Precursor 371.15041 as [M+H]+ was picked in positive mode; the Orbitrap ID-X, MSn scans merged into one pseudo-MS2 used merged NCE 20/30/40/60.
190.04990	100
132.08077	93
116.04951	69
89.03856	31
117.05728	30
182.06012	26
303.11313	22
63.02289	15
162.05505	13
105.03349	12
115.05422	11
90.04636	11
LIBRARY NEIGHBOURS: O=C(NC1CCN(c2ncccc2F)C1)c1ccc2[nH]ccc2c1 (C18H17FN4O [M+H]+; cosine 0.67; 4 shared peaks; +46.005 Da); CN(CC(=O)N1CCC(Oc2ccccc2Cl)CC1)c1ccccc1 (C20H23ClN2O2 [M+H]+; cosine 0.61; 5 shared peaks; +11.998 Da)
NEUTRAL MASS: 370.1430
FORMULA: C22H18N4O2
FRAGMENTS: 303.11313 C19H15N2O2+, 132.08077 C9H10N+, 117.05728 C8H7N+, 116.04951 C8H6N+, 89.03856 C7H5+
SMILES: O=C(c1coc(-c2ccccc2)n1)N1CC(n2cccn2)Cc2ccccc21
